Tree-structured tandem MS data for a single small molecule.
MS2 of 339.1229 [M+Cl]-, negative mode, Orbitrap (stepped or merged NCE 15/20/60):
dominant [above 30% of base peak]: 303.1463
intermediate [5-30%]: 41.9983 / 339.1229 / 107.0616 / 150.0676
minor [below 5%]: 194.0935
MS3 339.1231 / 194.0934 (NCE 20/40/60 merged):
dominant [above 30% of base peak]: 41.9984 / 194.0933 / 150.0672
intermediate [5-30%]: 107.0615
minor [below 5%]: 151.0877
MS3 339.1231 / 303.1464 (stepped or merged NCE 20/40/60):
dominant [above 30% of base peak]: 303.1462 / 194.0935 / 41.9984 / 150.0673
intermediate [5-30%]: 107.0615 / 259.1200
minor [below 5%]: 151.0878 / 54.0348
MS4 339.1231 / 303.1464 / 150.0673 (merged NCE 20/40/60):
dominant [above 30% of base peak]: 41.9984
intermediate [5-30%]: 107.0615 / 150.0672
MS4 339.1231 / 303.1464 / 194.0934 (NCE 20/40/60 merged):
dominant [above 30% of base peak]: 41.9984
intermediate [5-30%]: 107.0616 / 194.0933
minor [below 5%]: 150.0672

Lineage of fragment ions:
C15H20ClN4O3-, minus C6H8ClNO gives C9H12N3O2-
C15H20ClN4O3-, minus ClH gives C15H19N4O3-, minus C8H11NO2 gives C7H8N3O-
C15H20ClN4O3-, minus ClH gives C15H19N4O3-, minus C6H7NO gives C9H12N3O2-
- What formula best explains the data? C15H20N4O3
- Top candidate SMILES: Cc1noc(C)c1CNC(=O)c1n[nH]c2c1CC(C)OC2C
